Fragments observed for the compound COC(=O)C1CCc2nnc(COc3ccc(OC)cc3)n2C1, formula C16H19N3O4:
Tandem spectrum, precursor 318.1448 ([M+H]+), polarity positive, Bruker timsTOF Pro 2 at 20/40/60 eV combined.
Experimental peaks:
134.0719	7
136.0873	100
194.0929	18
195.1006	69
318.1452	67
